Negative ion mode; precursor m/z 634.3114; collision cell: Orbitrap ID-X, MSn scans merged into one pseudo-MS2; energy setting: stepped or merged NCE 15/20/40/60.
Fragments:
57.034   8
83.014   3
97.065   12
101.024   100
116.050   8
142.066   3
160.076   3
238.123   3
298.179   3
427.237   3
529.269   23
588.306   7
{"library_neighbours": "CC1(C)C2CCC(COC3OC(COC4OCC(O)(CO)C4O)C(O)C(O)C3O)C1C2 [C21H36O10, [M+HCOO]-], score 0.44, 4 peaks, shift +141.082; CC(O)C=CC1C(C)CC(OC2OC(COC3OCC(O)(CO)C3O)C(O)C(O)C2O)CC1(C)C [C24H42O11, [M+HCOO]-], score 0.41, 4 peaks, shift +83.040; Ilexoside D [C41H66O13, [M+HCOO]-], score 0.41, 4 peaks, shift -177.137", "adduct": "[M+HCOO]-", "formula": "C34H43N3O6", "precursor_ion": "C35H44N3O8-", "fragments": "529.269 C32H37N2O5-, 116.050 C8H6N-, 97.065 C6H9O-", "groups": "amide, lactam, ketone, alcohol, benzene ring, indole", "smiles": "CC(=O)NC1CC(=O)C23C(=O)NC(Cc4c[nH]c5ccccc45)C2C(C)=C(C)C(O)C3C=CCC(C)C=C(C)C(O)C1O"}
